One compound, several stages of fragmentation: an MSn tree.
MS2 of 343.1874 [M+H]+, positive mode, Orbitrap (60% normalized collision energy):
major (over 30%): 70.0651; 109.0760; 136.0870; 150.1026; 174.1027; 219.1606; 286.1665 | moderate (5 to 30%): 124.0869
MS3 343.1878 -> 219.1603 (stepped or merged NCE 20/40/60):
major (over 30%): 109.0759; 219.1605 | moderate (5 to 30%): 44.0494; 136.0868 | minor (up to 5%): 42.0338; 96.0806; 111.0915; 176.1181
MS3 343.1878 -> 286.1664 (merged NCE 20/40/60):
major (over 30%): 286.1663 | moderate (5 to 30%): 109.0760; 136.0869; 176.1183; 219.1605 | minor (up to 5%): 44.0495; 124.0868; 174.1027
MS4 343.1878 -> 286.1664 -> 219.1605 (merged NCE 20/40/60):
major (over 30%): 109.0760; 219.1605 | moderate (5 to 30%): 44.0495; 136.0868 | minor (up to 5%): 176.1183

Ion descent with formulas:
C17H23N6O2+ -(C5H4N2O2)-> C12H19N4+
- Formula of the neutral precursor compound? C17H22N6O2
- Deduced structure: O=c1cc(N2CC3CN(c4ncnc(C)c4C)CC3C2)[nH]c(=O)n1C
